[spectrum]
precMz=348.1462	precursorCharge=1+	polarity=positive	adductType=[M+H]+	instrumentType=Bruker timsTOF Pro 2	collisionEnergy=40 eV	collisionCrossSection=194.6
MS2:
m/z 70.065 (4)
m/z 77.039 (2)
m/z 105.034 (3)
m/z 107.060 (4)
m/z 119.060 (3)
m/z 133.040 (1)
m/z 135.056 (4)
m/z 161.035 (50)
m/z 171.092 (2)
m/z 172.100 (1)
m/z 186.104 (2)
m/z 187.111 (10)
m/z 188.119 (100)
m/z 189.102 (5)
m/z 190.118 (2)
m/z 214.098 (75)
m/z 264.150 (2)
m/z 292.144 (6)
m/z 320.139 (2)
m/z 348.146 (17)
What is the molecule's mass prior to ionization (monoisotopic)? 347.1382
Fragment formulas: 214.098 C12H12N3O+, 188.119 C11H14N3+, 161.035 C8H5N2O2+
Proposed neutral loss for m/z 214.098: C7H6N2O
Formula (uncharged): C19H17N5O2
What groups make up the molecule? amide; benzene ring; furan; imidazole; pyrazole
Translate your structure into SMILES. Cc1nc(-c2ccc(NC(=O)c3cc(-c4ccco4)[nH]n3)cc2)[nH]c1C
What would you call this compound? N-[4-(4,5-dimethyl-1H-imidazol-2-yl)phenyl]-5-(furan-2-yl)-1H-pyrazole-3-carboxamide
